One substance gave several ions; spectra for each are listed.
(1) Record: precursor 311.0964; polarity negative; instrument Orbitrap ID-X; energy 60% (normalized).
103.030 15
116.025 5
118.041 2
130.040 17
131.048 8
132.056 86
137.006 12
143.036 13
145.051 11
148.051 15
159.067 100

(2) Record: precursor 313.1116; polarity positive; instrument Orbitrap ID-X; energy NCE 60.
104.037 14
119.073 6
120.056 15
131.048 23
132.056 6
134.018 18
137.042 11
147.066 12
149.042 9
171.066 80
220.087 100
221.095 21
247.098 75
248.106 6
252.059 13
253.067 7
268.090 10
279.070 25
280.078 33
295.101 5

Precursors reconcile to 312.1037 from 311.0964 as [M-H]-; 312.1043 from 313.1116 as [M+H]+.
formula: C16H16N4OS
fragments: from the [M-H]- precursor, 159.067 C8H7N4-; 143.036 C7H3N4-; 137.006 C7H5OS-; 132.056 C7H6N3-; 130.040 C7H4N3-
smiles: CSc1ccc(C(O)CNc2ncnc3ncccc23)cc1
